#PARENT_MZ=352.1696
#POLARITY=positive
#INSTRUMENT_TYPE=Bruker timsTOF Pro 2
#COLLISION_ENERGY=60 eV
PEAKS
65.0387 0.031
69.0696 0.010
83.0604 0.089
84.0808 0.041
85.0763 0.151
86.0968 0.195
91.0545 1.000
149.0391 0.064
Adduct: [M+H]+
Formula: C17H25N3O3S
Precursor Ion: C17H26N3O3S+
Smiles: O=C(Cc1ccccc1)N1CCN(S(=O)(=O)N2CCCCC2)CC1
